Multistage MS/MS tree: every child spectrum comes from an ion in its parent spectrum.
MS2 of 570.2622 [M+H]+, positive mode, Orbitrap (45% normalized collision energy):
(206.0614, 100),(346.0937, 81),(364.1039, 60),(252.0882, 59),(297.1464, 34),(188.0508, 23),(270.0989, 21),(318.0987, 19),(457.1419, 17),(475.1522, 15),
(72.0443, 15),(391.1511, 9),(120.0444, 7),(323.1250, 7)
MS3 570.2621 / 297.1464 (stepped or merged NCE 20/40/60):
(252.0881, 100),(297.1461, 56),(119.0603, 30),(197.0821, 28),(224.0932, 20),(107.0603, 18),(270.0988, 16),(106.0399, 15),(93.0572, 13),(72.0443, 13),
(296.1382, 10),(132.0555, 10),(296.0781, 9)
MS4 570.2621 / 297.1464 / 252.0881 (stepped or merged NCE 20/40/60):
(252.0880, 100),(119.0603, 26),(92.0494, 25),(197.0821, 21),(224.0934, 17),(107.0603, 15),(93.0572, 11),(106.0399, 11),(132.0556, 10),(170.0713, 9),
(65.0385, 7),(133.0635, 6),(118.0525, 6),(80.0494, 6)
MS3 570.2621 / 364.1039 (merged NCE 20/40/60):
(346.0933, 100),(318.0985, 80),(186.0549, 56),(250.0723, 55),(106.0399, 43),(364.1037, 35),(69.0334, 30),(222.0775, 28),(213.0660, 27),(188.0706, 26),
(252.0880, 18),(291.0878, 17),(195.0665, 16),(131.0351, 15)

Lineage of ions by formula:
C31H33FN7O3+, minus C16H16FNO2 gives C15H17N6O+, minus C2H7N gives C13H10N5O+
C31H33FN7O3+, minus C10H21FNO2 gives C21H12N6O+
Empirical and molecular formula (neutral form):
C31H32FN7O3
Assigned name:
CDK9-IN-8
What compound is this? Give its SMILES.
CN(C)C(=O)c1cc2cnc(Nc3ccc(NC(=O)C4(C(=O)Nc5ccc(F)cc5)CC4)cc3)nc2n1C1CCCC1
